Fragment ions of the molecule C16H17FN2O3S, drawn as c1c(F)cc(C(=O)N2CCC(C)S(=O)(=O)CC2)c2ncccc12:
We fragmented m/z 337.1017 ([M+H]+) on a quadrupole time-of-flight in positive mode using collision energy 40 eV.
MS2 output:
big peaks (over 30%): m/z 174.0359
mid-size peaks (5 to 30%): m/z 146.0408
Ion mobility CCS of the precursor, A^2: 169.6
